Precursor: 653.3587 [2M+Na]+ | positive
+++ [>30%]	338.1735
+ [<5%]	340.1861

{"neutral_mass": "315.1834", "formula": "C19H25NO3", "fragments": "338.1735 C19H25NNaO3+", "instrument": "Bruker timsTOF Pro 2", "collision_energy": "20 eV", "ccs": "255.3"}
